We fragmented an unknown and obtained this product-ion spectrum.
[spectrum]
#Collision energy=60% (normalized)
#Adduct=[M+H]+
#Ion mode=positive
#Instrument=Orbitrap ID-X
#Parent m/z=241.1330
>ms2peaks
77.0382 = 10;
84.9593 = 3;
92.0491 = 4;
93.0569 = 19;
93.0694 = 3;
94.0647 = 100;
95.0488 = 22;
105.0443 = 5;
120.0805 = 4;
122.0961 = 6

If [M+H]+ is correct, the neutral compound is 241.1330 - 1.0073 = 240.1257 Da.
Accurate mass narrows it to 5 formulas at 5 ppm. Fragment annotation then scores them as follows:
C15H16N2O -2.2 ppm, 98%
C7H18ClFN6 -3.4 ppm, 17%
C8H13FN8 +4.2 ppm, 86%
Taking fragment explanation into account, C15H16N2O ranks highest (-2.2 ppm; RDBE 9).
Identify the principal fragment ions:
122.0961 C8H12N+, loss of C7H5NO
105.0443 C6H5N2+, loss of C9H12O
94.0647 C6H8N+, loss of C9H9NO
93.0569 C6H7N+, loss of C9H10NO
77.0382 C6H5+, loss of C9H12N2O; phenyl
Chemical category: N-phenylureas
Confirmed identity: INH14, C15H16N2O, CCc1ccc(NC(=O)Nc2ccccc2)cc1
